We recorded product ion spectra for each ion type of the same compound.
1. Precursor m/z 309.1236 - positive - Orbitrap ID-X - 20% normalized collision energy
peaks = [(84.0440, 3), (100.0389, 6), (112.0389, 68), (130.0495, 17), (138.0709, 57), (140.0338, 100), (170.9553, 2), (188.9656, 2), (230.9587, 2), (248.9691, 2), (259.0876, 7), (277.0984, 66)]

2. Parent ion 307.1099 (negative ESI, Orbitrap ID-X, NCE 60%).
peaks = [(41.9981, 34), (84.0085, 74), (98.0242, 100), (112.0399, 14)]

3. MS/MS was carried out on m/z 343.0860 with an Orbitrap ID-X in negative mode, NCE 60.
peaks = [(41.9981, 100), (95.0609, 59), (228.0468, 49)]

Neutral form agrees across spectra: 308.1163 from 309.1236 as [M+H]+; 308.1172 from 307.1099 as [M-H]-; 308.1166 from 343.0860 as [M+Cl]-.
Formula	C15H17FN2O4
Fragments	from the [M+H]+ precursor, 277.0984 C14H14FN2O3+; 259.0876 C14H12FN2O2+; 140.0338 C6H6NO3+; 138.0709 C8H9FN+; 112.0389 C5H6NO2+
Smiles	COC(CNC(=O)CN1C(=O)CCC1=O)c1cccc(F)c1
